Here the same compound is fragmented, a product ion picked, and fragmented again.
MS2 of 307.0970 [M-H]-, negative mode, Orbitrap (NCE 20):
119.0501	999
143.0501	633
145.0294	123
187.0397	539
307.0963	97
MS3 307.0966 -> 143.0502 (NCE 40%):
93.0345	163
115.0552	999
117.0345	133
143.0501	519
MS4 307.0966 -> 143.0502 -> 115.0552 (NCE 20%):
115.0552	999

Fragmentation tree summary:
C19H15O4- -(C9H8O3)-> C10H7O- -(CO)-> C9H7-
- Formula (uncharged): C19H16O4
- Pathway/superclass/class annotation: Shikimates and Phenylpropanoids / Diarylheptanoids / Linear diarylheptanoids
- Annotated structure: O=C(C=Cc1ccc(O)cc1)CC(=O)C=Cc1ccc(O)cc1
- Library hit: Bisdemethoxycurcumin
